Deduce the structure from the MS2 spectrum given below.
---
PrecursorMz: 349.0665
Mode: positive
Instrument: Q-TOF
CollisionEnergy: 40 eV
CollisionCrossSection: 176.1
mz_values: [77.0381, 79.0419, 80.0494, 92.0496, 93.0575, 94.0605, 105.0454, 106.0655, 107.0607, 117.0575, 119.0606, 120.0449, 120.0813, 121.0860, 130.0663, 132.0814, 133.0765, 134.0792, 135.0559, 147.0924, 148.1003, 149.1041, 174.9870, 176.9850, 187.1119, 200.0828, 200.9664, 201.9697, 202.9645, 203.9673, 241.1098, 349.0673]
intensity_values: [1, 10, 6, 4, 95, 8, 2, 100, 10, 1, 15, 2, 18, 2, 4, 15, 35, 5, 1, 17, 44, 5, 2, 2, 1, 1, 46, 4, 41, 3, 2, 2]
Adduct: [M+H]+
Fragments: 200.9664 C6H6BrN2O+; 148.1003 C9H12N2+; 93.0575 C6H7N+
Formula: C15H17BrN4O
Smiles: Cc1c(Br)c(C(=O)N(Cc2ccncc2)C2CC2)nn1C
